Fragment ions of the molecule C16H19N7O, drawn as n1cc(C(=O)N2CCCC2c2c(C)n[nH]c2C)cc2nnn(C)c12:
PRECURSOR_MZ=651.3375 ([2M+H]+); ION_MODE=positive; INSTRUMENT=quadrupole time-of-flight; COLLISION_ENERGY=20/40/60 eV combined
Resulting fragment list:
mass/charge,Abundance
326.173,100
257.115,19
230.104,12
229.109,5
161.045,28
133.041,10
70.065,3
Ion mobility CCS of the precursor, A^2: 243.8
